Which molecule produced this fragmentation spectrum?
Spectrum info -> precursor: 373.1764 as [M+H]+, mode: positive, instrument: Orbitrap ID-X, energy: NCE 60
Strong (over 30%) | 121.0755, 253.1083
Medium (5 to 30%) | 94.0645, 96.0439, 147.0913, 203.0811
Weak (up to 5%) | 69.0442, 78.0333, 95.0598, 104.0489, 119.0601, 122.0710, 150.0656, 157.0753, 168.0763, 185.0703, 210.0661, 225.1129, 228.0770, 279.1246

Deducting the [M+H]+ adduct from the precursor gives 373.1764 - 1.0073 = 372.1691 Da.
Exam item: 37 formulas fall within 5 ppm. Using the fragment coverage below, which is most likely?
C13H24N8O3S -0.2 ppm, 96%
C20H24N2O5 +1.6 ppm, 95%
C21H20N6O -2.0 ppm, 94%
C13H22ClFN10 -2.7 ppm, 93%
Both C21H20N6O and C13H24N8O3S account for the product ions equally. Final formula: C21H20N6O (-2.0 ppm, RDBE 15).
Fragment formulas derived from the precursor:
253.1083 C14H13N4O+, loss of C7H8N2
147.0913 C9H11N2+, loss of C12H10N4O
121.0755 C7H9N2+, loss of C14H12N4O
Substructure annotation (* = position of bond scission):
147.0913 *CCN(CC*)c1ccccn1
This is 1-{7-METHYL-2-PHENYL-[1,3]OXAZOLO[5,4-D]PYRIMIDIN-5-YL}-4-(PYRIDIN-2-YL)PIPERAZINE (C21H20N6O): Cc1nc(N2CCN(c3ccccn3)CC2)nc2oc(-c3ccccc3)nc12
